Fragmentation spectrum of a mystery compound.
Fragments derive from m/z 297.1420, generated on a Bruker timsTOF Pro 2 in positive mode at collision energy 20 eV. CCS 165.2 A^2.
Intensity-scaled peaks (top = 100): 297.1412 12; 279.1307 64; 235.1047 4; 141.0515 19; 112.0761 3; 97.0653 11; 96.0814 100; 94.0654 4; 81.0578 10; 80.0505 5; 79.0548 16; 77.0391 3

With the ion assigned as [M+H]+, the free molecule has mass 297.1420 - 1.0073 = 296.1347.
Of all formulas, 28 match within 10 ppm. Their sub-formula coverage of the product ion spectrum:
C10H16N8O3 +0.6 ppm, 100%
C15H18F2N2O2 +3.7 ppm, 100%
C8H15F3N8O +8.9 ppm, 98%
Fragment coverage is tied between C15H18F2N2O2 and C10H16N8O3; the assignment is C15H18F2N2O2 (+3.7 ppm, RDBE 7).
Top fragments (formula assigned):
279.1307 C15H17F2N2O+, loss of water (H2O)
141.0515 C8H7F2+, loss of C7H12N2O2
97.0653 C6H9O+, loss of C9H10F2N2O
96.0814 C6H10N+, loss of C9H9F2NO2
79.0548 C6H7+, loss of C9H12F2N2O2
Matched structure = 3-cyclopropyl-N-[2-(2,3-difluorophenyl)ethyl]-3-hydroxyazetidine-1-carboxamide, C15H18F2N2O2, O=C(NCCc1cccc(F)c1F)N1CC(O)(C2CC2)C1
